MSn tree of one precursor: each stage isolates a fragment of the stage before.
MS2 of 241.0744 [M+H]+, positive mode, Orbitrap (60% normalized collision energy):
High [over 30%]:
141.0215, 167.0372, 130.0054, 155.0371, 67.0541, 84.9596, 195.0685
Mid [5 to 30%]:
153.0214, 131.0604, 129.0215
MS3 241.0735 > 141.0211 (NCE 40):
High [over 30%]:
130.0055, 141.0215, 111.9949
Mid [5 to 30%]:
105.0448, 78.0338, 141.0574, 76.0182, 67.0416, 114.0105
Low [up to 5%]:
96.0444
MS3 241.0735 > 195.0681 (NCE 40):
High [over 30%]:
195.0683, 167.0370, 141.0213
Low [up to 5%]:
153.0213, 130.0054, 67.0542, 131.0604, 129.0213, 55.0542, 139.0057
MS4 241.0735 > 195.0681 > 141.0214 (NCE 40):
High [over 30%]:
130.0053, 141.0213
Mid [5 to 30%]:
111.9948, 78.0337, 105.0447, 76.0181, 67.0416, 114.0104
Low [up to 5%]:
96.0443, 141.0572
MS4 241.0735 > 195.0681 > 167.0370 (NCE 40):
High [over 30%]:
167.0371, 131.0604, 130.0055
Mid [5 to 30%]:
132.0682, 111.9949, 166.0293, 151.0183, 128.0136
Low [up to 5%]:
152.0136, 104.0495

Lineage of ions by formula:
C11H14ClN2O2+ -(C5H8O2)-> C6H6ClN2+
C11H14ClN2O2+ -(CH2O2)-> C10H12ClN2+ -(C4H6)-> C6H6ClN2+
C11H14ClN2O2+ -(CH2O2)-> C10H12ClN2+ -(C2H4)-> C8H8ClN2+
{"formula": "C11H13ClN2O2", "smiles": "O=C(O)C1CCCN(c2ncccc2Cl)C1"}
